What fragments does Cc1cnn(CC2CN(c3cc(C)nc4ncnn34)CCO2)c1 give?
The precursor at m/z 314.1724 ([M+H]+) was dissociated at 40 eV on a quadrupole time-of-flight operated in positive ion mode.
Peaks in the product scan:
94.066=8
95.061=6
107.061=2
108.056=3
109.052=15
121.077=100
134.069=6
135.068=2
139.087=16
149.083=9
150.079=8
151.063=3
176.094=29
194.104=26
232.119=3
314.172=3
